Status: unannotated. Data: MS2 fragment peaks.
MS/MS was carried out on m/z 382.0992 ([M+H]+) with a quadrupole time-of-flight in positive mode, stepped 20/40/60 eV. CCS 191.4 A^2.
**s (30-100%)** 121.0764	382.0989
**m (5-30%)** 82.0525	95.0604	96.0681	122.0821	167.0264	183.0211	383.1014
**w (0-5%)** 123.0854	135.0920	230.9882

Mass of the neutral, [M+H]+ basis: 382.0992 - 1.0073 = 381.0919 Da
155 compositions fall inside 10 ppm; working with C17H20ClN3O3S (+1.4 ppm; RDBE 9).
Fragment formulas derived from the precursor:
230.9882 C9H8ClO3S+, loss of C8H13N3
167.0264 C9H8ClO+, loss of C8H13N3O2S
135.0920 C8H11N2+, loss of C9H10ClNO3S
121.0764 C7H9N2+, loss of C10H12ClNO3S
96.0681 C5H8N2+, loss of C12H13ClNO3S
95.0604 C5H7N2+, loss of C12H14ClNO3S
82.0525 C4H6N2+, loss of C13H15ClNO3S
Suggested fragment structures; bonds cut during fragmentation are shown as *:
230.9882 *S(=O)(=O)c1cc(Cl)c2c(c1)CC(C)O2
167.0264 *c1cc(Cl)c2c(c1)CC(C)O2
135.0920 *CC1CCc2nccn2C1
121.0764 *C1CCc2nccn2C1
Identification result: 7-chloro-N-({5H,6H,7H,8H-imidazo[1,2-a]pyridin-6-yl}methyl)-2-methyl-2,3-dihydro-1-benzofuran-5-sulfonamide (C17H20ClN3O3S) with SMILES CC1Cc2cc(S(=O)(=O)NCC3CCc4nccn4C3)cc(Cl)c2O1.
